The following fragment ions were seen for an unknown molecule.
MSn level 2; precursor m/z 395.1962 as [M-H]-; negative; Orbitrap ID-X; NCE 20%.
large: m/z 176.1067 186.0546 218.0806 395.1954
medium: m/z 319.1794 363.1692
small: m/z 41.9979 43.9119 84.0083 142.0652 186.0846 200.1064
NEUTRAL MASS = 396.2049
PRECURSOR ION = C23H27N2O4-
FRAGMENTS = 363.1692 C22H23N2O3-, 319.1794 C21H23N2O-, 218.0806 C12H12NO3-, 186.0546 C11H8NO2-, 176.1067 C11H14NO-
NEUTRAL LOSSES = CH4O (methanol) to 363.1692
FORMULA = C23H28N2O4
RDBE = 11
GROUPS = ester, amide, methoxy, benzene ring
SMILES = COC(=O)CNC(=O)C(Cc1ccccc1)NC(=O)c1ccc(C(C)(C)C)cc1
NAME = methyl N-((4-tert-butylphenyl)carbonyl)phenylalanylglycinate
